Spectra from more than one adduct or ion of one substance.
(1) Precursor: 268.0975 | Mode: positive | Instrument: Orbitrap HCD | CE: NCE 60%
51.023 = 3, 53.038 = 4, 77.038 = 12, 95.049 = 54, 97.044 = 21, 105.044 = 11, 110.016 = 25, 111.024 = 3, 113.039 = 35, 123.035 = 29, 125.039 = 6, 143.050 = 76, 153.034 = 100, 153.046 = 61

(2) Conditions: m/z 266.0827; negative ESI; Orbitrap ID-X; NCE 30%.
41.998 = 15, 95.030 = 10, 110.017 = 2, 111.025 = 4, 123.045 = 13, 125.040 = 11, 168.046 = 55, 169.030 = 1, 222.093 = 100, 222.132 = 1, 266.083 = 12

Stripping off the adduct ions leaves 267.0902 from 268.0975 as [M+H]+, 267.0900 from 266.0827 as [M-H]-.
Predicted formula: C13H14FNO4. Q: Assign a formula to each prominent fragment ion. from the [M-H]- precursor, 222.093 C12H13FNO2-; 125.040 C7H6FO-; 111.025 C6H4FO-; 95.030 C6H4F-; 41.998 CNO-. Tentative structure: COc1cc(C(=O)N2CCC(C(=O)O)C2)ccc1F.
